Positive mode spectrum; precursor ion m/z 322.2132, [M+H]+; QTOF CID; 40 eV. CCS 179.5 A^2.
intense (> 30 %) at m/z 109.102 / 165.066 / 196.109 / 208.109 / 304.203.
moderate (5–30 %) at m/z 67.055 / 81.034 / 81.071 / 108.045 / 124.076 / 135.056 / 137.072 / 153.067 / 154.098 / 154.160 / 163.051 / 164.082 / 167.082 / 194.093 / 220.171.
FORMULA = C17H27N3O3
SMILES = Cc1nnc(C23COCC2CN(CC2(O)CCC(C)CC2)C3)o1
